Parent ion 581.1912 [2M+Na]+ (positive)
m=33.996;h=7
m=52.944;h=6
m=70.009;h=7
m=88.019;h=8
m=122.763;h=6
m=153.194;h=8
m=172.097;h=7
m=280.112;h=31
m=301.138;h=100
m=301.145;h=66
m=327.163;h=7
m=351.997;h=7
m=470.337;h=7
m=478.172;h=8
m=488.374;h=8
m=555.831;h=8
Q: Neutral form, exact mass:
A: 279.1008
Q: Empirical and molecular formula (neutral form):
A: C16H13N3O2
Q: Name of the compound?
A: 6-methoxy-N-(quinolin-8-yl)pyridine-3-carboxamide
Q: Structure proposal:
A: COc1ccc(C(=O)Nc2cccc3cccnc23)cn1
Q: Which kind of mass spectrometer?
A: Bruker timsTOF Pro 2
Q: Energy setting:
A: 20 eV
Q: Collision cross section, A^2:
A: 288.8
